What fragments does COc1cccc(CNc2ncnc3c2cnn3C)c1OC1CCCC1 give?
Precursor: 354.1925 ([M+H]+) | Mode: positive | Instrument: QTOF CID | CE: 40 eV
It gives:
m/z = 79.0551; 81.0709; 91.0551; 94.0424; 107.0501; 109.0657; 122.0369; 137.0605; 150.0783; 162.0780
Int. = 3; 3; 4; 3; 3; 7; 6; 100; 20; 3
